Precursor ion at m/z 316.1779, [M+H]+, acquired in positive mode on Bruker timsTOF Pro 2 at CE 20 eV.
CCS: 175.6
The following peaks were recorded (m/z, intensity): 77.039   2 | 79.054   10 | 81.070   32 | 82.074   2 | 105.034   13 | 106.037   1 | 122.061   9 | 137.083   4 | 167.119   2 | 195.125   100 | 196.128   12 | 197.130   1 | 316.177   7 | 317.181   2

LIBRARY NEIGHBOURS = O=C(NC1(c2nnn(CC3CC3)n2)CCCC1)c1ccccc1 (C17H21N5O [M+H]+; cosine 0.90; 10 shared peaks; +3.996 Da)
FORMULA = C16H21N5O2
FRAGMENTS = 195.125 C9H15N4O+; 137.083 C6H9N4+; 122.061 C7H8NO+; 105.034 C7H5O+; 79.054 C6H7+
SMILES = COCCn1nnc(C2(NC(=O)c3ccccc3)CCCC2)n1
NAME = N-{1-[2-(2-methoxyethyl)-2H-1,2,3,4-tetrazol-5-yl]cyclopentyl}benzamide
